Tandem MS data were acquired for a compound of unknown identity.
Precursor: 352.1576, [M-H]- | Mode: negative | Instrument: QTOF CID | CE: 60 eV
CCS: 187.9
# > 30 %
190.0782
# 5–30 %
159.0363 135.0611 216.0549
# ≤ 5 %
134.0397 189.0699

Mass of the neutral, [M-H]- basis: 352.1576 + 1.0073 = 353.1649 Da
Elemental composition C19H20FN5O (-0.9 ppm, RDBE 12), picked from 45 formulas within 10 ppm.
Key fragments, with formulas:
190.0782 C10H9FN3-, loss of C9H10N2O
159.0363 C9H4FN2-, loss of C10H15N3O
Spectrum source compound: Cc1n[nH]c(NC(=O)C2CCn3c(cnc3C)C2)c1-c1cccc(F)c1, C19H20FN5O.
